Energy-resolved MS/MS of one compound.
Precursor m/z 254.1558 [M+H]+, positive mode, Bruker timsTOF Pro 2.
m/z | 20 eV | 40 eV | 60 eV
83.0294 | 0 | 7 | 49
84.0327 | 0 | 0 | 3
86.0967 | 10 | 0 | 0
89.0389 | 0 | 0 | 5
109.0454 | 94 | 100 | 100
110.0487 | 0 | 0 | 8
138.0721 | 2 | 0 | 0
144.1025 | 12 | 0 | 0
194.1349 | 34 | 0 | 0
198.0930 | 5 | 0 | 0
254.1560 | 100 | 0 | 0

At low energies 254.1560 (C14H21FNO2+) dominates the spectrum; 109.0454 (C7H6F+) does so at high energies.
Question: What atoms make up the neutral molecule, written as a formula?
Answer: C14H20FNO2
Question: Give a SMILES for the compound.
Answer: CC(C)CN(CCC(=O)O)Cc1ccccc1F
